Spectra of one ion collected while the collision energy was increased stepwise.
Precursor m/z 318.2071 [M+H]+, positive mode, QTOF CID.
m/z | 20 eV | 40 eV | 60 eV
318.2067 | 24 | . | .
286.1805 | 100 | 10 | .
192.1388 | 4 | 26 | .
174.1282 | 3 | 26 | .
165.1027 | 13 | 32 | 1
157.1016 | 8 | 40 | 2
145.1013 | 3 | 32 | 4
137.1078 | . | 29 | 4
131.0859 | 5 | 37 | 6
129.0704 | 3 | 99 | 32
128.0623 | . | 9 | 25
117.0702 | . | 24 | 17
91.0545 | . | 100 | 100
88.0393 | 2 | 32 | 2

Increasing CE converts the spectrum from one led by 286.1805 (C18H24NO2+) to one led by 91.0545 (C7H7+).
Question: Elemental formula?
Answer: C19H27NO3
Question: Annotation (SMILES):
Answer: C1CCC1(CC(=O)N1CCC(c2ccccc2)C(CO)C1)OC
